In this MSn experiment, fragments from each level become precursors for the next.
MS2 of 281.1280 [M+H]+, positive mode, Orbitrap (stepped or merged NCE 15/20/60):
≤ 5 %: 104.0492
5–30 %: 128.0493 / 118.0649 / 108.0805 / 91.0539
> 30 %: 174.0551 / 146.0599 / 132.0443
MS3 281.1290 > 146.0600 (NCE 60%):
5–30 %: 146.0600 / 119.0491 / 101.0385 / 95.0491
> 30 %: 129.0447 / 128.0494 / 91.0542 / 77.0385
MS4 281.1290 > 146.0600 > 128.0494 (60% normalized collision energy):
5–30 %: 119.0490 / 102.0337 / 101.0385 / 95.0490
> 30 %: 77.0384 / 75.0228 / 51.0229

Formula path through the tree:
C17H17N2O2+ -(C8H9NO)-> C9H8NO+ -(H2O)-> C9H6N+
1. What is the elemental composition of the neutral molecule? C17H16N2O2
2. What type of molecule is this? Indoles and derivatives / Indolyl carboxylic acids and derivatives
3. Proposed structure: O=C(O)C(NCc1ccccc1)c1c[nH]c2ccccc12
